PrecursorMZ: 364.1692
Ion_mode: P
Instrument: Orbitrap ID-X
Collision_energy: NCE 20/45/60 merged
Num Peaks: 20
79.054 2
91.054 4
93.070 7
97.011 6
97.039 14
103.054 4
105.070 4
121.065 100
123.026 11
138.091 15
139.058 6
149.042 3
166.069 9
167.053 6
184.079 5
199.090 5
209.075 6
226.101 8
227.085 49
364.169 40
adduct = [M+H]+
formula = C18H25N3O3S
class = Organoheterocyclic compounds > Biotin and derivatives
name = Biotinyl tyramide
smiles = C(=O)(CCCCC1SCC2NC(=O)NC21)NCCc1ccc(O)cc1
